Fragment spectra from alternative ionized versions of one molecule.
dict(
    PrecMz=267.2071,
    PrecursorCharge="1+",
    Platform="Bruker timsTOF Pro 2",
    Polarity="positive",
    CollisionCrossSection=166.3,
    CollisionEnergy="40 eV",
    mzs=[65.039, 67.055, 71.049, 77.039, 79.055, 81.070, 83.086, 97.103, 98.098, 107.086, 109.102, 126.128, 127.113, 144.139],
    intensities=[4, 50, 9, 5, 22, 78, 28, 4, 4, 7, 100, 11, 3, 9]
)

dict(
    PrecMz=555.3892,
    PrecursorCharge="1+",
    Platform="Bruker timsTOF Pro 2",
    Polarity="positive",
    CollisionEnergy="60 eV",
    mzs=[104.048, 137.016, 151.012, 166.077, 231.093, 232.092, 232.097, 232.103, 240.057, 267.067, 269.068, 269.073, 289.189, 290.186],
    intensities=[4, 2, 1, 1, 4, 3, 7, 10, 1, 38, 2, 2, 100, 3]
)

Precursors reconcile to 266.1998 from 267.2071 as [M+H]+, 266.2000 from 555.3892 as [2M+Na]+.
Formula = C15H26N2O2
Fragments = from the [2M+Na]+ precursor, 289.189 C15H26N2NaO2+; 104.048 C7H6N+
Smiles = CC(C)C1OCCC1CNC(=O)NC1CC=CCC1
